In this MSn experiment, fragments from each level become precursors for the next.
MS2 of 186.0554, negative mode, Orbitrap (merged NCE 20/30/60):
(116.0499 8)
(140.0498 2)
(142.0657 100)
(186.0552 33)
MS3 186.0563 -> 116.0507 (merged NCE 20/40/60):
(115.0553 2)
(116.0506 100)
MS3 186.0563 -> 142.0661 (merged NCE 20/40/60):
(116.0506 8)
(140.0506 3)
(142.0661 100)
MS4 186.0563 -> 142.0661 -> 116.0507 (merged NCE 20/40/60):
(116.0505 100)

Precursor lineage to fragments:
C11H8NO2- -(C3H2O2)-> C8H6N-
C11H8NO2- -(CO2)-> C10H8N- -(C2H2)-> C8H6N-
{"adduct": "[M-H]-", "formula": "C11H9NO2", "class": "Organoheterocyclic compounds > Indoles and derivatives", "smiles": "O=C(O)C=Cc1c[nH]c2ccccc12", "name": "3-Indoleacrylic acid", "main_genus": "Chondria"}
